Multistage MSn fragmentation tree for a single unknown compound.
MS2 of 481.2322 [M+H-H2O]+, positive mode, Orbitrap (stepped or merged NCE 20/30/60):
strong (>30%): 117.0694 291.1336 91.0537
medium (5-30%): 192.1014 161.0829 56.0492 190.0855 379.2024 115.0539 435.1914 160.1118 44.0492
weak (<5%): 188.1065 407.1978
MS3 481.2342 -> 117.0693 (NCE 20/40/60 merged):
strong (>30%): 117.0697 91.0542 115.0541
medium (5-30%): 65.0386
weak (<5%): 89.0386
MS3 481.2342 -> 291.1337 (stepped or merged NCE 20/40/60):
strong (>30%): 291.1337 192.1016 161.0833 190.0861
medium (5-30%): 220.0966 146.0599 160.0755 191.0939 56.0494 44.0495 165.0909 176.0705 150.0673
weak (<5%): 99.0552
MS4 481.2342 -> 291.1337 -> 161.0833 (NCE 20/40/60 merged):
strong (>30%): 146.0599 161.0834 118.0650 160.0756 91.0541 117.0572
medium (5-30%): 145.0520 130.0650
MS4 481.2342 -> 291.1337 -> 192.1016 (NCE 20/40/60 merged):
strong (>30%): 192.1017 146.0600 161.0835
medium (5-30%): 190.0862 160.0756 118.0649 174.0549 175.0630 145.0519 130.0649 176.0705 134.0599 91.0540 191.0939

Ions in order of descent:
C27H33N2O6+ -(C18H24N2O6)-> C9H9+
C27H33N2O6+ -(C12H14O2)-> C15H19N2O4+ -(C5H8NO3)-> C10H11NO+
C27H33N2O6+ -(C12H14O2)-> C15H19N2O4+ -(C4H5NO2)-> C11H14NO2+
formula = C27H34N2O7
class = Organic acids and derivatives > Carboxylic acids and derivatives > Amino acids, peptides, and analogues
smiles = CCOC(=O)C(CCc1ccccc1)NC(C)C(=O)N1Cc2cc(OC)c(OC)cc2CC1C(=O)O
name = Moexipril
